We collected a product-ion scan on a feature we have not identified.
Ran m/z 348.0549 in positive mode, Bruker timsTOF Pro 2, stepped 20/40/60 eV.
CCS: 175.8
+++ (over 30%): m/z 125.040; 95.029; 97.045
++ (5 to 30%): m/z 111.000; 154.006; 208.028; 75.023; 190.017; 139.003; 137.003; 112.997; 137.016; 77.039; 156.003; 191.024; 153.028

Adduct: [M+H]+
Formula: C16H11ClFN3O3
Smiles: O=C(COc1ccc(F)cc1)Nc1nonc1-c1ccc(Cl)cc1
